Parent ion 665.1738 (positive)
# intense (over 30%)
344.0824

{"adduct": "[2M+Na]+", "formula": "C15H13F2N3O3", "instrument": "Bruker timsTOF Pro 2", "collision_energy": "20 eV", "ccs": "235.1"}
